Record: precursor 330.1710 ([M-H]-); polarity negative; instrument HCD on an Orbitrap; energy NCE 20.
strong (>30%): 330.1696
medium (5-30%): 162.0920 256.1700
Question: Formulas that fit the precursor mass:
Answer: C19H25NO4 (-0.2 ppm), C9H23F2N7O4 (+1.0 ppm), C14H28F3NO2S (-3.0 ppm), C12H22F5N5 (-3.8 ppm), C12H22FN7O3 (+4.4 ppm); 16 CHNOPSFCl formulas within 5 ppm
Question: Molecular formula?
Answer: C19H25NO4
Question: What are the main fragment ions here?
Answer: 256.1700 C17H22NO-; 162.0920 C10H12NO-
Question: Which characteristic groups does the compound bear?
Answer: carboxylic acid, amide, benzene ring
Question: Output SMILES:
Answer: CC(C)c1ccccc1C(=O)NC1CCOC2(C1)CC(C(=O)O)C2
Question: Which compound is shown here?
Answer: 8-[2-(propan-2-yl)benzamido]-5-oxaspiro[3.5]nonane-2-carboxylic acid
